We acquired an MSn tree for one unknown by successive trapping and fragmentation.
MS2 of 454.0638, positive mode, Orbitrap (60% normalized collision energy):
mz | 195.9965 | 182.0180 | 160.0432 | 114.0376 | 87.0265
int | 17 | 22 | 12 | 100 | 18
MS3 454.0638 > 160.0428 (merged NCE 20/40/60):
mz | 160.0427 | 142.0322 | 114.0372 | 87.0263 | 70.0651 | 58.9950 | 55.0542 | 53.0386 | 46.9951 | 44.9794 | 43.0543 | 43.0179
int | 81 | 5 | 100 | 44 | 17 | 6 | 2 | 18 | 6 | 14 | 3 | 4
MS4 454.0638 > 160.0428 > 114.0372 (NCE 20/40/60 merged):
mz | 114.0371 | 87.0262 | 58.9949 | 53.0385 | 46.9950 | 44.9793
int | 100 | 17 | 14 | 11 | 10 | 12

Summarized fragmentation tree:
C19H18ClFN3O5S+ -(C13H8ClFN2O3)-> C6H10NO2S+ -(CH2O2)-> C5H8NS+
ADDUCT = [M+H]+
FORMULA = C19H17ClFN3O5S
CLASS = Carboxylic acids and derivatives / Amino acids, peptides, and analogues
NAME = Flucloxacillin
SMILES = N(C(=O)c1c(-c2c(F)cccc2Cl)noc1C)C1C(=O)N2C1SC(C)(C)C2C(=O)O
